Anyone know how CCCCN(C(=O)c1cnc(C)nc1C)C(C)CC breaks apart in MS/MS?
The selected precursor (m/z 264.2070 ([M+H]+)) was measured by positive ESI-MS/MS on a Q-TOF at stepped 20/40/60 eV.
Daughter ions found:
mz = { 264.207,135.056,128.144,130.159,94.029,137.071,96.045,208.145 };
abundance = { 100,85,43,38,38,37,28,16 };
